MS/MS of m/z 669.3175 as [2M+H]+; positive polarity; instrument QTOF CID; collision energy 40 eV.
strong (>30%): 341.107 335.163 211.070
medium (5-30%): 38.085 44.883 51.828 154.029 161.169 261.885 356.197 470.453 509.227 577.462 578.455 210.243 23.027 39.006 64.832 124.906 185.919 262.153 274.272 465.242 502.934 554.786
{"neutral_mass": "334.1560", "formula": "C17H23ClN4O", "precursor_ion": "C34H47Cl2N8O2+", "groups": "tertiary amine, benzene ring, morpholine, aryl chloride", "smiles": "c1ccc(C2CN(Cc3ncnn3CC(C)C)CCO2)cc1Cl"}
